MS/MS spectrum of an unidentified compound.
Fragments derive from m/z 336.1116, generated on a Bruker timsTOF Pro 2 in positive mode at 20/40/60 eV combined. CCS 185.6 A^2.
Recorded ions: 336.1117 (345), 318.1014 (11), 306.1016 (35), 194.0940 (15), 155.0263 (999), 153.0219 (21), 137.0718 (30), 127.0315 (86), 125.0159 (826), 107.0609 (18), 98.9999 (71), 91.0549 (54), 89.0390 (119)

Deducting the [M+H]+ adduct from the precursor gives 336.1116 - 1.0073 = 335.1043 Da.
Taking C16H18ClN3O3 from the 73 candidates at 10 ppm (+2.0 ppm error, RDBE 9).
Main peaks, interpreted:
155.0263 C8H8ClO+, loss of C8H11N3O2
127.0315 C7H8Cl+, loss of C9H11N3O3
125.0159 C7H6Cl+, loss of C9H13N3O3; chlorobenzyl
98.9999 C5H4Cl+, loss of C11H15N3O3
89.0390 C7H5+, loss of C9H14ClN3O3
The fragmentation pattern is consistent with c1c2c(nn1CC(=O)NCc1cc(Cl)ccc1OC)CCOC2, formula C16H18ClN3O3.
